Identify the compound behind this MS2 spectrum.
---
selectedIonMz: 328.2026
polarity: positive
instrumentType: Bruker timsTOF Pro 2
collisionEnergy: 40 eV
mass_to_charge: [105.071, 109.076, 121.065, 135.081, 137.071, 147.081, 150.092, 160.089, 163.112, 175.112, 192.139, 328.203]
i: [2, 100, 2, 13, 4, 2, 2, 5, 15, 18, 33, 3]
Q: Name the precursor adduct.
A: [M+H]+
Q: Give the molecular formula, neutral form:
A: C19H25N3O2
Q: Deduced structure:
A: COc1ccc2c(c1)C(C)CN(C(=O)Cc1c(C)n[nH]c1C)CC2
Q: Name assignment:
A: 2-(3,5-dimethyl-1H-pyrazol-4-yl)-1-(8-methoxy-1-methyl-2,3,4,5-tetrahydro-1H-3-benzazepin-3-yl)ethan-1-one
